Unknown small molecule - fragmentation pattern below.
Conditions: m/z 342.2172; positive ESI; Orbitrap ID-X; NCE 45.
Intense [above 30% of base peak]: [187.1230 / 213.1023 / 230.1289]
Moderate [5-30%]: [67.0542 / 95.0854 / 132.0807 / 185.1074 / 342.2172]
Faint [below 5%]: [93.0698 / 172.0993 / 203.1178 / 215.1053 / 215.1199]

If [M+H]+ is correct, the neutral compound is 342.2172 - 1.0073 = 341.2099 Da.
14 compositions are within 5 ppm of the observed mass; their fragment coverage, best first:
C20H27N3O2 -1.2 ppm, 99%
C10H25F2N9O2 0.0 ppm, 95%
C11H29FN7O2P -1.5 ppm, 95%
C15H28ClN7 +1.3 ppm, 77%
C12H29ClFN7O -2.0 ppm, 61%
Fragment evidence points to C20H27N3O2; deviation -1.2 ppm, 9 rings plus double bonds.
Sub-formulas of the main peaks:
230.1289 C13H16N3O+, loss of C7H12O
213.1023 C13H13N2O+, loss of C7H15NO
187.1230 C12H15N2+, loss of C8H13NO2
95.0854 C7H11+, loss of C13H17N3O2
67.0542 C5H7+, loss of C15H21N3O2
Bond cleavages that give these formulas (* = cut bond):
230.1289 *NC(=O)c1ccc2nc(CC)c(CC)nc2c1
213.1023 *C(=O)c1ccc2nc(CC)c(CC)nc2c1
187.1230 *c1ccc2nc(CC)c(CC)nc2c1
95.0854 *CC1CCC(*)CC1
Record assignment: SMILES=C1CC(CO)CCC1NC(=O)c1ccc2nc(CC)c(CC)nc2c1; formula=C20H27N3O2
